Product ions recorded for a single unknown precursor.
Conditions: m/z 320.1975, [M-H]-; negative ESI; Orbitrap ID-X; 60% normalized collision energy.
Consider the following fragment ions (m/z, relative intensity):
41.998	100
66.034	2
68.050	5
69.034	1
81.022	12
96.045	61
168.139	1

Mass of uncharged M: 321.2052. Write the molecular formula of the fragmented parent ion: C17H26N3O3-. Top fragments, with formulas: 96.045 C5H6NO-; 68.050 C4H6N-; 41.998 CNO-. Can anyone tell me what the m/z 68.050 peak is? C4H6N-. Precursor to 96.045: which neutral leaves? C12H20N2O2. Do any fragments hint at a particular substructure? 41.998 = cyanate. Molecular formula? C17H27N3O3. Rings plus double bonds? 6. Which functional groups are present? amide; pyrimidine. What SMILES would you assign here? CCn1cc(CNC(=O)CCCC2CCCCC2)c(=O)[nH]c1=O.
